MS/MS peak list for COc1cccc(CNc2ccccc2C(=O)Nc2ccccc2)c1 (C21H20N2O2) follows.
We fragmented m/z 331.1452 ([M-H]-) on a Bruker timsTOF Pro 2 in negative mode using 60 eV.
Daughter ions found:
[77.039,56] C6H5-; [90.035,100] C6H4N-; [91.043,36] C6H5N-; [92.051,999] C6H6N-; [118.028,67] C7H4NO-; [166.065,51] C12H8N-; [194.061,246] C13H8NO-; [196.075,258] C13H10NO-; [197.083,51] C13H11NO-; [209.072,524] C13H9N2O-; [222.056,134] C14H8NO2-
